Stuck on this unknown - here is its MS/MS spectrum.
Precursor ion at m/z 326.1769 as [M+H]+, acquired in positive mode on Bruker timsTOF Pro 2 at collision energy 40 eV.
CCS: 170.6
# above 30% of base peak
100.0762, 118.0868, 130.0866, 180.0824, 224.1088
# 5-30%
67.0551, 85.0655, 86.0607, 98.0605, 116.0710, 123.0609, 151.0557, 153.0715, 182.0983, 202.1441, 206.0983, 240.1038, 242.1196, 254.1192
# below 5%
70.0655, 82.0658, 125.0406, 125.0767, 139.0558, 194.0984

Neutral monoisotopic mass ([M+H]+): 326.1769 - 1.0073 = 325.1696 Da
Formula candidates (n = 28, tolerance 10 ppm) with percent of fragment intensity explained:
C17H24FNO4 +2.1 ppm, 98%
C17H27NO3S -4.7 ppm, 71%
C15H21F2N5O -5.5 ppm, 63%
C20H23NO3 +5.6 ppm, 94%
C12H27N3O5S +7.6 ppm, 87%
C20H23NO3 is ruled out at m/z 123.0609, a fragment that C17H24FNO4 explains as C8H8F+.
Most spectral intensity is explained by C17H24FNO4; it sits at +2.1 ppm with RDBE 6.
My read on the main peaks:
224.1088 C12H15FNO2+, loss of C5H10O2
180.0824 C10H11FNO+, loss of C7H14O3
130.0866 C6H12NO2+, loss of C11H13FO2
118.0868 C5H12NO2+, loss of C12H13FO2
100.0762 C5H10NO+, loss of C12H15FO3
Taken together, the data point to OC(COC1CCOCC1)CN1CCOc2cccc(F)c2C1 (C17H24FNO4).
